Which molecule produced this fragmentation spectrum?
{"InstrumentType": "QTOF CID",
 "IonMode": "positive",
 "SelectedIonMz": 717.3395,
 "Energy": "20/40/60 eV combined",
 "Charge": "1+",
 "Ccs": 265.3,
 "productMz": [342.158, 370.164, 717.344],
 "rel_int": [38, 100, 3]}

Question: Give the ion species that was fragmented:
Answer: [2M+Na]+
Question: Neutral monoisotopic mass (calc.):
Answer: 347.1746
Question: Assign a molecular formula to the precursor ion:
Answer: C40H42N10NaO2+
Question: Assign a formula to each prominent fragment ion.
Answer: 370.164 C20H21N5NaO+
Question: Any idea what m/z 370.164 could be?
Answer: C20H21N5NaO+
Question: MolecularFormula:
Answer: C20H21N5O
Question: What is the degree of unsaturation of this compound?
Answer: 13
Question: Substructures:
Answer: amide, benzene ring
Question: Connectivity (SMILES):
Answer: O=C(Cc1ccc(-n2cnnn2)cc1)N(c1ccccc1)C1CCCC1
